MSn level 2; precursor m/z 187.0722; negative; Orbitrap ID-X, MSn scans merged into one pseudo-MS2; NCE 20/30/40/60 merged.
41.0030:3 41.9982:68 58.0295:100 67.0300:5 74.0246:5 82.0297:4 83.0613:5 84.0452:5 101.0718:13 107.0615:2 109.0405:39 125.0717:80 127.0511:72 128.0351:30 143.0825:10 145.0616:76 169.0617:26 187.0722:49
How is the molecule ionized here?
[M-H]-
What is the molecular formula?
C7H12N2O4
Assign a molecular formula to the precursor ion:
C7H11N2O4-
Which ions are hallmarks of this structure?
41.9982 = cyanate
How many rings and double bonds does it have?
3
What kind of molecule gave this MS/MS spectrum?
Carboxylic acids and derivatives / Amino acids, peptides, and analogues
Predicted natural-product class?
Amino acids and Peptides / Small peptides / Dipeptides
Proposed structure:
CC(=O)NC(CCC(N)=O)C(=O)O
What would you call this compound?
N-Acetyl-L-glutamine
